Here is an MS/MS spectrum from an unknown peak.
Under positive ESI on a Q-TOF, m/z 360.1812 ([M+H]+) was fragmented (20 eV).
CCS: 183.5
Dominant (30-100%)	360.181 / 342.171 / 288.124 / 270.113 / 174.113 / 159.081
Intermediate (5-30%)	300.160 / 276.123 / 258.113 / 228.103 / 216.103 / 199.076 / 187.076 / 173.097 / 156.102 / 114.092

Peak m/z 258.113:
C15H16NO3+
Which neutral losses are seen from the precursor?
H2O (water) to 342.171
Give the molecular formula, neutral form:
C20H25NO5
What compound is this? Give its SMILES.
Cc1cc2occ(CC(=O)N(CCC(=O)O)C3CCOCC3)c2cc1C
Proposed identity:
3-[2-(5,6-dimethyl-1-benzofuran-3-yl)-N-(oxan-4-yl)acetamido]propanoic acid
